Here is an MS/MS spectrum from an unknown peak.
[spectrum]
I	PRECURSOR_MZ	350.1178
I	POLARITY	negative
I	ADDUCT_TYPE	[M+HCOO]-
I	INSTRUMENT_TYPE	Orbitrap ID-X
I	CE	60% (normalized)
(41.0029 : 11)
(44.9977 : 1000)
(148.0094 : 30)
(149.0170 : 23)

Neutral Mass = 305.1198
Precursor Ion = C16H20N3O4S-
Formula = C15H19N3O2S
Rdbe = 8
Groups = amide, methoxy, benzene ring, thiazole
Smiles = COCCCNC(=O)C1CN(c2nc3ccccc3s2)C1
